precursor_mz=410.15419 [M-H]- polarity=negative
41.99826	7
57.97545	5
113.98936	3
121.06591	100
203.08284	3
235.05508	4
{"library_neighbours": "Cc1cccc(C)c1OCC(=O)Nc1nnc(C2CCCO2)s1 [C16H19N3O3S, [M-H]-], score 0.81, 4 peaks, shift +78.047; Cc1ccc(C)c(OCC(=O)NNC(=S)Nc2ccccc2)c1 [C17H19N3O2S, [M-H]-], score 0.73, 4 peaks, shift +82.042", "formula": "C22H25N3O3S", "smiles": "Cc1cc(C)c(NC(=O)CSc2nnc(COc3c(C)cccc3C)o2)c(C)c1", "instrument": "Orbitrap ID-X", "collision_energy": "NCE 30"}
